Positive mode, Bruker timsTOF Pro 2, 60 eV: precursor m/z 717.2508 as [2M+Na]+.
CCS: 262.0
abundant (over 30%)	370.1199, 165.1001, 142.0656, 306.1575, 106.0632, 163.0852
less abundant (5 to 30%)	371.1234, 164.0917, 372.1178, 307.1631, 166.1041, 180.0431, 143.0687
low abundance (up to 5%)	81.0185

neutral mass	347.1304
precursor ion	C34H42N6NaO6S2+
fragments	165.1001 C7H14N2NaO+, 142.0656 C10H8N+, 106.0632 C5H9NNa+
formula	C17H21N3O3S
rdbe	9
groups	amide; sulfonamide; benzene ring; pyridine; piperidine
smiles	N1(S(=O)(=O)Cc2cccc3cccnc23)CCCCC1C(=O)NC
